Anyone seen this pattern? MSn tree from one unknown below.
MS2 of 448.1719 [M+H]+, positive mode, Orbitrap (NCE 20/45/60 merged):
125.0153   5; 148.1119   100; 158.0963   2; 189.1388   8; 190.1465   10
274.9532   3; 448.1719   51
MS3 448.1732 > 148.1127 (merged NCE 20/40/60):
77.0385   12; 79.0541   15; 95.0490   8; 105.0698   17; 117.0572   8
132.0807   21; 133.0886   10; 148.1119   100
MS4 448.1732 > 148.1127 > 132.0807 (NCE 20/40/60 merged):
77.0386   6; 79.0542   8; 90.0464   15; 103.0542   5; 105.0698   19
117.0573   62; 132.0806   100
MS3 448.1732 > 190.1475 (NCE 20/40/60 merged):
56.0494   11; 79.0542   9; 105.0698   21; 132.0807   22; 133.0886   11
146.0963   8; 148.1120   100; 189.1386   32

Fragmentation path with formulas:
C22H30N3O3S2+ -(C12H16N2O3S2)-> C10H14N+ -(CH4)-> C9H10N+
C22H30N3O3S2+ -(C10H12NO3S2)-> C12H18N2+
FORMULA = C22H29N3O3S2
SMILES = s1c(S(=O)(=O)N2CCN(c3cc(C)ccc3C)CC2)cc2c1CCN(C(=O)CC)C2
NAME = 1-(2-{[4-(2,5-DIMETHYLPHENYL)PIPERAZIN-1-YL]SULFONYL}-4H,5H,6H,7H-THIENO[3,2-C]PYRIDIN-5-YL)PROPAN-1-ONE
